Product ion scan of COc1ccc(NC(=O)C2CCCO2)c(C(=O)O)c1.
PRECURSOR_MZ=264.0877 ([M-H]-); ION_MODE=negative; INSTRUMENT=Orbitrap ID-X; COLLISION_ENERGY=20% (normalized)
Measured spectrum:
264.087	100 C13H14NO5-
220.097	56 C12H14NO3-
205.074	46 C11H11NO3-
192.066	24 C10H10NO3-
134.025	5 C7H4NO2-
174.056	5 C10H8NO2-
